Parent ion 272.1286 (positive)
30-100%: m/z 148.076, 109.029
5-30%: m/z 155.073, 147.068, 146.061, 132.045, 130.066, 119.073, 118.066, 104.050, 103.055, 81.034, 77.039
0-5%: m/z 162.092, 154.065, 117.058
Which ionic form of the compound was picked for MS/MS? [M+H]+. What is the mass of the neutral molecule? 271.1208. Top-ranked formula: C16H17NO3. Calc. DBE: 9. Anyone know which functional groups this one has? amide; methoxy; benzene ring; furan. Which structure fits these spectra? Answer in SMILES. COc1ccc2c(c1)CCCN2C(=O)c1occc1C. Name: 6-methoxy-1-(3-methylfuran-2-carbonyl)-1,2,3,4-tetrahydroquinoline. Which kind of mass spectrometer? Bruker timsTOF Pro 2. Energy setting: 60 eV. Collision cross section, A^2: 160.2.
